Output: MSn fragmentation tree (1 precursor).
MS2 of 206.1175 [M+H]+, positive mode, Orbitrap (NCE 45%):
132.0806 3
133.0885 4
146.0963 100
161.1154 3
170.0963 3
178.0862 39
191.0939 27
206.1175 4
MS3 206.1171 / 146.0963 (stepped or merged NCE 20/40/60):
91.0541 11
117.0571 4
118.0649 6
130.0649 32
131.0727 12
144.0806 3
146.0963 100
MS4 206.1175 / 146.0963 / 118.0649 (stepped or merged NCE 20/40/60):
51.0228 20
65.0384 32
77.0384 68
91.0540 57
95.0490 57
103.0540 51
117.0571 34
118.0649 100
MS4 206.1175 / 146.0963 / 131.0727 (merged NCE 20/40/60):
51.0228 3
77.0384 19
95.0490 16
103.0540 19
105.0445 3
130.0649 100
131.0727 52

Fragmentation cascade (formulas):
C12H16NO2+, minus C2H4O2 gives C10H12N+, minus C2H4 gives C8H8N+
C12H16NO2+, minus C2H4O2 gives C10H12N+, minus CH3 gives C9H9N+
1. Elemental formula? C12H15NO2
2. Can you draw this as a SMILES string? CN1CCCc2cc(CC(=O)O)ccc21
